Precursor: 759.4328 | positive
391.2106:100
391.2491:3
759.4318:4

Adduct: [2M+Na]+
Formula: C21H28N4O2
Instrument: Bruker timsTOF Pro 2
Collision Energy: 20 eV
Ccs: 281.6
